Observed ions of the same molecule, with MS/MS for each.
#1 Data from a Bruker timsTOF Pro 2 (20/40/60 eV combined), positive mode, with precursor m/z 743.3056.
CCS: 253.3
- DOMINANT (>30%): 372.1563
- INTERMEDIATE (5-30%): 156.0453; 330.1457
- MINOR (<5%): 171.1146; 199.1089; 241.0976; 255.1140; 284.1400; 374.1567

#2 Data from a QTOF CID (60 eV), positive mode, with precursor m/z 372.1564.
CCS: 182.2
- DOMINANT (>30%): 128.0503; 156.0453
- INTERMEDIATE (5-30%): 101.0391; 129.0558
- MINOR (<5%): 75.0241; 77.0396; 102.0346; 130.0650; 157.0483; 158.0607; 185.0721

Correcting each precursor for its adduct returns 371.1492 from 743.3056 as [2M+H]+; 371.1491 from 372.1564 as [M+H]+.
- Suggest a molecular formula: C19H21N3O5
- Annotated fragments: from the [2M+H]+ precursor, 372.1563 C19H22N3O5+; 330.1457 C17H20N3O4+; 284.1400 C16H18N3O2+; 171.1146 C8H15N2O2+; 156.0453 C10H6NO+
- Tentative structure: CC(=O)N(CC(=O)O)CC1CN(C(=O)c2ccc3ncccc3c2)CCO1
- Chemical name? 2-(N-{[4-(quinoline-6-carbonyl)morpholin-2-yl]methyl}acetamido)acetic acid
